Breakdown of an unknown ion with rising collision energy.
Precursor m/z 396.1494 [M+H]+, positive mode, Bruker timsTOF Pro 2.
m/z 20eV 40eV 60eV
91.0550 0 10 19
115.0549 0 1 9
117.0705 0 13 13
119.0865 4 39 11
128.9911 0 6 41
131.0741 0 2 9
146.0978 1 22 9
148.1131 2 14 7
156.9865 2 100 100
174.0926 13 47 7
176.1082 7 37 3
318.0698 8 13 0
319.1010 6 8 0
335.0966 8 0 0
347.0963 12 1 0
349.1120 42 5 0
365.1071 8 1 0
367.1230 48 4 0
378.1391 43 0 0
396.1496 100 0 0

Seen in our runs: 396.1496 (C19H24ClFN3O3+) tops the low-energy scan, 156.9865 (C7H3ClFO+) tops the high-energy scan.
FRAGMENTS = 378.1391 C19H22ClFN3O2+; 367.1230 C18H21ClFN2O3+; 349.1120 C18H19ClFN2O2+; 347.0963 C18H17ClFN2O2+; 318.0698 C17H14ClFNO2+; 156.9865 C7H3ClFO+; 128.9911 C6H3ClF+
FORMULA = C19H23ClFN3O3
SMILES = C1CC2(CCN1)OC1(CNC(=O)c3cc(F)cc(Cl)c3)CC2(C(=O)NC)C1
